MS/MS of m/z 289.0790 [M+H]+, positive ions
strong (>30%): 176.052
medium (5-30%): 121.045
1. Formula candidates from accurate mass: C18H12N2S (-1.4 ppm), C15H10F2N2O2 (+2.4 ppm), C12H14ClF5 (+4.5 ppm), C8H13N6O4P (-6.5 ppm); 48 CHNOPSFCl formulas within 10 ppm
2. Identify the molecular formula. C15H10F2N2O2
3. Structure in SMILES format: O=c1ccc(F)cn1Cc1ncc(-c2ccccc2F)o1
4. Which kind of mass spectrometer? Bruker timsTOF Pro 2
5. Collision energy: 20 eV
6. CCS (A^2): 230.2
